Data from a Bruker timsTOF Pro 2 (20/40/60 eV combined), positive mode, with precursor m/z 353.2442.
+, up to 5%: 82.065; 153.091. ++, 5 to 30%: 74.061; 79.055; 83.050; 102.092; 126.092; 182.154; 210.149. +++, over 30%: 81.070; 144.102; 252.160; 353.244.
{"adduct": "[M+H]+", "formula": "C19H32N2O4", "precursor_ion": "C19H33N2O4+", "smiles": "CC(C)(C)C(=O)NC1CCC(C(=O)N2CCOC3(CCOC3)C2)CC1"}
